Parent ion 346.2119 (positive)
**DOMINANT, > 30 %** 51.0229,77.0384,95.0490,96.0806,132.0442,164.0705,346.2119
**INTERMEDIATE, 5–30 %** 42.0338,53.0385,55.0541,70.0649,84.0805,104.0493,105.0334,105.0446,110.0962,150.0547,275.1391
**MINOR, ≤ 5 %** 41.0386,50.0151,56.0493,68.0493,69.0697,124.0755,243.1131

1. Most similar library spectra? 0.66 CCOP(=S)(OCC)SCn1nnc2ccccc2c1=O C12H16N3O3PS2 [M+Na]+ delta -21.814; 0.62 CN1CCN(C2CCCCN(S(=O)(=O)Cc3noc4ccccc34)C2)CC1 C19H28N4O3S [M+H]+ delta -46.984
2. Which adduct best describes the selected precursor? [M+H]+
3. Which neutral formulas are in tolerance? C16H31ClF3NO (0.0 ppm), C19H27N3O3 (-1.8 ppm), C10H29FN7O3P (-2.1 ppm); 14 CHNOPSFCl formulas within 5 ppm
4. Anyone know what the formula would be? C19H27N3O3
5. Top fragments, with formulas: 132.0442 C8H6NO+; 77.0384 C6H5+; 51.0229 C4H3+
6. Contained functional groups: ester; amide; methoxy; tertiary amine; benzene ring; piperidine; pyrrolidine
7. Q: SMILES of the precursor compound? COC(=O)c1ccccc1NC(=O)CN1CCC(N2CCCC2)CC1
8. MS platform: Orbitrap ID-X, MSn scans merged into one pseudo-MS2
9. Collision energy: merged NCE 20/40/45/60
